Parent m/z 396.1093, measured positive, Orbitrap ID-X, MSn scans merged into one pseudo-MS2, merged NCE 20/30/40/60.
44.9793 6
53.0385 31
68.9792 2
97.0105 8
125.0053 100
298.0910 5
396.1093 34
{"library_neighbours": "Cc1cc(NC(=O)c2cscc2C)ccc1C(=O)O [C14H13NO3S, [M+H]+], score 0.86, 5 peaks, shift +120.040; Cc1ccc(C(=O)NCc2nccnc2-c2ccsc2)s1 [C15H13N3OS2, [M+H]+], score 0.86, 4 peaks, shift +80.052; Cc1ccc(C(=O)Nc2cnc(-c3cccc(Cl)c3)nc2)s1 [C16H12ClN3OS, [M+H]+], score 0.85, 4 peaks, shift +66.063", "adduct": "[M+H]+", "neutral_mass": "395.1028", "formula": "C17H16F3N5OS", "fragments": "125.0053 C6H5OS+, 97.0105 C5H5S+, 53.0385 C4H5+", "smiles": "Cc1ccc(C(=O)N2CCN(c3nnc4ccc(C(F)(F)F)cn34)CC2)s1", "name": "1-(5-METHYLTHIOPHENE-2-CARBONYL)-4-[6-(TRIFLUOROMETHYL)-[1,2,4]TRIAZOLO[4,3-A]PYRIDIN-3-YL]PIPERAZINE"}
